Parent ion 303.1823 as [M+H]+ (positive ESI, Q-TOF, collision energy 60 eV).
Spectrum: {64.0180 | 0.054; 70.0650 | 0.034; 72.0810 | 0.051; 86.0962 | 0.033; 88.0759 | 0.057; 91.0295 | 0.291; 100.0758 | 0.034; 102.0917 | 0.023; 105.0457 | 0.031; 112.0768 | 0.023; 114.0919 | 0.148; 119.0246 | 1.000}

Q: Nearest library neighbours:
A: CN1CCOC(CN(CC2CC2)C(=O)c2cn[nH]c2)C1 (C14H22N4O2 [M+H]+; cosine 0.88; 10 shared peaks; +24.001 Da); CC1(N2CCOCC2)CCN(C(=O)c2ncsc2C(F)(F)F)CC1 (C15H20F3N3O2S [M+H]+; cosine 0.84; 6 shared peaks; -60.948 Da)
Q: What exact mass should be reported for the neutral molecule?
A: 302.1743
Q: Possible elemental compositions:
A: C16H22N4O2 (+2.5 ppm), C15H27ClN2O2 (-3.6 ppm), C11H23ClN8 (+5.3 ppm); 16 CHNOPSFCl formulas within 10 ppm
Q: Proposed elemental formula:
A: C16H22N4O2
Q: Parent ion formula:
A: C16H23N4O2+
Q: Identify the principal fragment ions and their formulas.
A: 119.0246 C6H3N2O+, 114.0919 C6H12NO+, 91.0295 C5H3N2+, 88.0759 C4H10NO+, 64.0180 C4H2N+
Q: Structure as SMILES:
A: CN1CCOC(CN(CC2CC2)C(=O)c2c[nH]c(C#N)c2)C1
Q: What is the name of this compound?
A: 5-cyano-N-(cyclopropylmethyl)-N-[(4-methylmorpholin-2-yl)methyl]-1H-pyrrole-3-carboxamide
